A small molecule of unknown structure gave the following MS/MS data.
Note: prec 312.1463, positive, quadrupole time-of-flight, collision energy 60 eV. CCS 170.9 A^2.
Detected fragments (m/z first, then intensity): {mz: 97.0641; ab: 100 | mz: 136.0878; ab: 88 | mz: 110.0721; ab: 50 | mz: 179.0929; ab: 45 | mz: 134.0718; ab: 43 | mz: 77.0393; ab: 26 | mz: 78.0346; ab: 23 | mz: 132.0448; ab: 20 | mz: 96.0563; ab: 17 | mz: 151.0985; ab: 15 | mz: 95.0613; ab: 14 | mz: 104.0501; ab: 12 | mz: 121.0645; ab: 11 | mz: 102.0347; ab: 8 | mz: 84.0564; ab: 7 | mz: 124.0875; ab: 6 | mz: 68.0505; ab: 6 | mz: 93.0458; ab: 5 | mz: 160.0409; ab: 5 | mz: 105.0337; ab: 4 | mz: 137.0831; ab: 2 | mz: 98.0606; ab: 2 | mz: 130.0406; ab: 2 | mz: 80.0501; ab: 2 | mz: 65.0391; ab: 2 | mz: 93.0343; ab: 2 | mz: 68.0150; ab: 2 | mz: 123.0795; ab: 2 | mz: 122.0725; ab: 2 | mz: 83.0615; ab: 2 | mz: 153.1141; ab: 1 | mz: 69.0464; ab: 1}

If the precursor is [M+H]+, then M = 312.1463 - 1.0073 = 311.1390 Da.
Of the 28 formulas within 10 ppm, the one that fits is C16H17N5O2 (+2.6 ppm, RDBE 11).
What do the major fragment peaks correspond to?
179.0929 C8H11N4O+, loss of C8H7NO
136.0878 C7H10N3+, loss of C9H8N2O2
134.0718 C7H8N3+, loss of C9H10N2O2
110.0721 C5H8N3+, loss of C11H10N2O2
97.0641 C6H9O+, loss of C10H9N5O
Bond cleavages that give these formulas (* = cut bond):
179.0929 *C(=O)NC1CCc2nnc(C)n2C1
136.0878 *C1CCc2nnc(C)n2C1
134.0718 *C1CCc2nnc(C)n2C1
Assigned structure c1cccc2onc(CC(=O)NC3CCc4nnc(C)n4C3)c12; molecular formula C16H17N5O2.
